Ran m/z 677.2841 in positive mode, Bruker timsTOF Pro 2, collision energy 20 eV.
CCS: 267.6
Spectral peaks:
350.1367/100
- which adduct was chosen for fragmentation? [2M+Na]+
- State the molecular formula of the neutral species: C19H21NO4
